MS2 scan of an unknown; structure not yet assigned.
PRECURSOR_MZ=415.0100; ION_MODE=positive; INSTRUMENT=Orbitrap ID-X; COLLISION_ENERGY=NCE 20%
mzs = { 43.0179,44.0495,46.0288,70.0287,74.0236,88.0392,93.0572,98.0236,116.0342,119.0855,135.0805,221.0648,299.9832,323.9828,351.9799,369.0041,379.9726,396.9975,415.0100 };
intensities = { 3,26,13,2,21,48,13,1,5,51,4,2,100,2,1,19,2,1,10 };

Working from [M+H]+: M = 415.0100 - 1.0073 = 414.0027 Da.
Allowing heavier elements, C16H13BrF2N2O4 fits at +0.1 ppm (RDBE 10).
Major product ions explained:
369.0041 C15H12BrF2N2O2+, loss of formic acid (or H2O + CO) (CH2O2)
299.9832 C12H9BrF2NO+, loss of C4H5NO3
88.0392 C3H6NO2+, loss of C13H8BrF2NO2
74.0236 C2H4NO2+, loss of C14H10BrF2NO2
44.0495 C2H6N+, loss of C14H8BrF2NO4
Matched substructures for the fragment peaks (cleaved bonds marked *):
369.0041 *C(N)CC(=O)Nc1ccc(Oc2cc(F)c(F)cc2Br)cc1
299.9832 *Nc1ccc(Oc2cc(F)c(F)cc2Br)cc1
88.0392 *CC(N)C(=O)O
74.0236 *C(N)C(=O)O
Spectrum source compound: NC(CC(=O)Nc1ccc(Oc2cc(F)c(F)cc2Br)cc1)C(=O)O, C16H13BrF2N2O4.
